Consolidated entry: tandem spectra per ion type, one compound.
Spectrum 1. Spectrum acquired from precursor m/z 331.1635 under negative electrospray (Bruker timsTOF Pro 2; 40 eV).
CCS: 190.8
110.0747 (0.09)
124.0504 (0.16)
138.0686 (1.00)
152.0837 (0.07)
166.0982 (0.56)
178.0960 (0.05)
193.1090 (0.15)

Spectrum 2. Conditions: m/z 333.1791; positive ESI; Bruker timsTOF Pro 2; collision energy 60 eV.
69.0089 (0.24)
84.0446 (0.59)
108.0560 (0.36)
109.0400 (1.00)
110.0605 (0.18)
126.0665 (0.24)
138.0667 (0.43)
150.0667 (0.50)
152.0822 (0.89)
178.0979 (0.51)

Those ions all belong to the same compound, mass 332.1708 from 331.1635 as [M-H]-, 332.1718 from 333.1791 as [M+H]+.
Formula: C14H20N8O2
Fragments: from the [M-H]- precursor, 193.1090 C9H13N4O-; 166.0982 C8H12N3O-; 152.0837 C7H10N3O-; 138.0686 C6H8N3O-; 124.0504 C5H6N3O-
Smiles: CCOc1cc(C)nc(N2CCN(C(=O)Cn3cnnn3)CC2)n1
